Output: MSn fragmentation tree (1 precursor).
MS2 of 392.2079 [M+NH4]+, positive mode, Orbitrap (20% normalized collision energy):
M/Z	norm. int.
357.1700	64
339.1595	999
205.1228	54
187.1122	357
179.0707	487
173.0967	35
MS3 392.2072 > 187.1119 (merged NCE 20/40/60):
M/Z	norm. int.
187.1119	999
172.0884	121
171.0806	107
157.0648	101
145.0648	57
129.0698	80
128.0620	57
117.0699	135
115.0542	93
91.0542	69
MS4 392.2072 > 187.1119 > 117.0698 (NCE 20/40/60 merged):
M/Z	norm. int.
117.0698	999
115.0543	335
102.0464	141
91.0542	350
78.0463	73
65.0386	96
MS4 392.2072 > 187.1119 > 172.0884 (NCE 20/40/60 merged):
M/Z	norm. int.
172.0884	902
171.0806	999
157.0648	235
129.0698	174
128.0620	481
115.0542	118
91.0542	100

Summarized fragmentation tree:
C21H30NO6+ -(C8H15NO5)-> C13H15O+ -(C4H6O)-> C9H9+
C21H30NO6+ -(C8H15NO5)-> C13H15O+ -(CH3)-> C12H12O+
What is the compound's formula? C21H26O6. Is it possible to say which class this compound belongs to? Phenylpropanoids and polyketides / Stilbenes. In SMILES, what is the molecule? COc1cc(CCc2ccc(OCC(O)C(C)(C)O)cc2)cc2c1OCO2.
